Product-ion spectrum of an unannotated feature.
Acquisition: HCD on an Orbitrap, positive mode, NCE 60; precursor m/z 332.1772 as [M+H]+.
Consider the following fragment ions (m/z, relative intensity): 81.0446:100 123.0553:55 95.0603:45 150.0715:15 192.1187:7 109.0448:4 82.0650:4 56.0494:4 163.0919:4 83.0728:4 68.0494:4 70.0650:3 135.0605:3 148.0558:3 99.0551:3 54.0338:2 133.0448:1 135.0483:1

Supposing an [M+H]+ ion, M works out to 332.1772 - 1.0073 = 331.1699 Da.
Searched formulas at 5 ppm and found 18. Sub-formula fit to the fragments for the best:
C18H22FN3O2 +1.0 ppm, 100%
C15H23F2N3O3 -2.5 ppm, 98%
C13H23ClFN7 +3.5 ppm, 76%
C21H21N3O +4.4 ppm, 85%
On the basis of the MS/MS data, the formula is C18H22FN3O2 (+1.0 ppm; 9 rings and double bonds).
Consistent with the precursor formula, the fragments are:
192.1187 C12H15FN+, loss of C6H8N2O2
150.0715 C9H9FN+, loss of C9H14N2O2
123.0553 C6H7N2O+, loss of C12H16FNO
109.0448 C7H6F+, loss of C11H17N3O2; fluorobenzyl
95.0603 C5H7N2+, loss of C13H16FNO2
82.0650 C5H8N+, loss of C13H15FN2O2
81.0446 C4H5N2+, loss of C14H18FNO2
Assign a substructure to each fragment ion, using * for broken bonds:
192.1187 *N1CCC(*)(Cc2ccccc2F)CC1
123.0553 *C(=O)CCc1cnc[nH]1
109.0448 *Cc1ccccc1F
95.0603 *CCc1cnc[nH]1
Verdict: O=C(CCc1cnc[nH]1)N1CCC(O)(Cc2ccccc2F)CC1 (formula C18H22FN3O2).
